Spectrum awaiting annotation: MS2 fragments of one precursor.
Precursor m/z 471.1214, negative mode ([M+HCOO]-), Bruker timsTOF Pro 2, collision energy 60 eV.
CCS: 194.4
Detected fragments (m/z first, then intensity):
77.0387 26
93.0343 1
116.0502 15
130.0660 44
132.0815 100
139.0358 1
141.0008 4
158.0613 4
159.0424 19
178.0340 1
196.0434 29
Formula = C20H21F3N2O3S
Smiles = C(c1ccccc1C(F)(F)F)C(C)NC(=O)N1CCS(=O)(=O)c2ccccc2C1
